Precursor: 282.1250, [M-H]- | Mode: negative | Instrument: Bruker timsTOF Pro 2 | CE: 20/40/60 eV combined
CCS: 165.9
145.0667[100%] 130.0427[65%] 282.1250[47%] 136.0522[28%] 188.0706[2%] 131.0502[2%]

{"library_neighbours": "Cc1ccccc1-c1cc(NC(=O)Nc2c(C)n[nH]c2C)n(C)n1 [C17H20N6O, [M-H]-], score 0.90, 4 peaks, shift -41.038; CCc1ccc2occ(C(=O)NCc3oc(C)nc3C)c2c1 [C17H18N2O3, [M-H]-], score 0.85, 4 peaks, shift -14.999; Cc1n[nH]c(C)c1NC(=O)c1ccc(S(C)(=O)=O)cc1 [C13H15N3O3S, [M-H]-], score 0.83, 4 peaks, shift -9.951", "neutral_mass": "283.1321", "formula": "C16H17N3O2", "smiles": "CCc1ccc2occ(C(=O)NCCc3cn[nH]c3)c2c1"}
